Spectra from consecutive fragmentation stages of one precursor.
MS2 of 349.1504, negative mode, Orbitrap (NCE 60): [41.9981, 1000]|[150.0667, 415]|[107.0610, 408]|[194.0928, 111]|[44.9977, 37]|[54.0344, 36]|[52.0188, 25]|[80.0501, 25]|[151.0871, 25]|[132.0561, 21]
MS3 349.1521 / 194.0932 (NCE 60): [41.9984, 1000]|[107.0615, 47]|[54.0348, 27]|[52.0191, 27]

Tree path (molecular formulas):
C16H21N4O5-, minus C7H9NO3 gives C9H12N3O2-
1. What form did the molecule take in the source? [M+HCOO]-
2. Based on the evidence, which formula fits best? C15H20N4O3
3. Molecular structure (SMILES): Cc1noc(C)c1CNC(=O)c1n[nH]c2c1CC(C)OC2C
